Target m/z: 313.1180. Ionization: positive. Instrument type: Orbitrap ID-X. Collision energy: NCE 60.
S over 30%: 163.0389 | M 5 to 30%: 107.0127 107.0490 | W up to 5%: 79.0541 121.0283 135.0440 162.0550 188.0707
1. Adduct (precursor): [M+H]+
2. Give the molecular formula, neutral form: C17H16N2O4
3. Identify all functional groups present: amide; benzene ring; pyridine
4. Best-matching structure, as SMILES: C1C(Oc2ccncc2)CN1C(=O)c1cccc2c1OCCO2
